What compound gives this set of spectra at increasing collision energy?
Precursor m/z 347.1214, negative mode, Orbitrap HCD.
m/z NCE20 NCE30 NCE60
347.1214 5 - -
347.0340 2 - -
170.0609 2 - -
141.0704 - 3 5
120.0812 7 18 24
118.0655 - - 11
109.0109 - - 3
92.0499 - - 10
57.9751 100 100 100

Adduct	[M-H]-
Fragments	120.0812 C8H10N-; 118.0655 C8H8N-; 92.0499 C6H6N-; 57.9751 CNS-
Formula	C21H20N2OS
Smiles	CCN(C(=S)NC(=O)Cc1cccc2ccccc12)c1ccccc1
Name	N-ethyl-N'-(1-naphthylacetyl)-N-phenylthiourea
